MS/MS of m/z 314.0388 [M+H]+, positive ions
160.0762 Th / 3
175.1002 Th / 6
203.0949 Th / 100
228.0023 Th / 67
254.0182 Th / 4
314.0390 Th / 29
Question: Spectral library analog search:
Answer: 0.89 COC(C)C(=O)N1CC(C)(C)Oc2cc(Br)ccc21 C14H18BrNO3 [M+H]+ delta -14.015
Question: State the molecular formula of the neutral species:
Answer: C13H16BrNO3
Question: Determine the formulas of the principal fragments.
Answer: 254.0182 C11H13BrNO+, 228.0023 C9H11BrNO+, 203.0949 C12H13NO2+, 175.1002 C11H13NO+, 160.0762 C10H10NO+
Question: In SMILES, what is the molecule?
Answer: O=C(C(C)OC)N1CC(C)Oc2ccc(Br)cc21
Question: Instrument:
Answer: Bruker timsTOF Pro 2
Question: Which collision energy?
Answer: 20 eV
Question: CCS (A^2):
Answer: 159.3
